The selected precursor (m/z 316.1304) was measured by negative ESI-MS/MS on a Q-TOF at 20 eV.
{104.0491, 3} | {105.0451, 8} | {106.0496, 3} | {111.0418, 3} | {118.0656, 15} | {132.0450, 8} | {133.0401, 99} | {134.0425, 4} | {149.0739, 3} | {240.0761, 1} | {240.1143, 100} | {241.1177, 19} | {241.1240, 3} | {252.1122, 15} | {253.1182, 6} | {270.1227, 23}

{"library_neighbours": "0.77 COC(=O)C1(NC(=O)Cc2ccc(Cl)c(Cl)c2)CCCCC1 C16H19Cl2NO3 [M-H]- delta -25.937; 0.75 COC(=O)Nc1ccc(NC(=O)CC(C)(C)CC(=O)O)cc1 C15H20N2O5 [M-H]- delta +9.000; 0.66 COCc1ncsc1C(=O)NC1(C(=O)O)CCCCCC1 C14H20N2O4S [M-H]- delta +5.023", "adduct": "[M+HCOO]-", "formula": "C15H17N3O2", "precursor_ion": "C16H18N3O4-", "fragments": "270.1227 C15H16N3O2-; 240.1143 C14H14N3O-; 133.0401 C7H5N2O-", "neutral_losses": "CH2O2 (formic acid from the adduct) to 270.1227", "groups": "alcohol; urea; benzene ring; pyridine", "smiles": "O=C(NCc1ccncc1)NC(CO)c1ccccc1"}
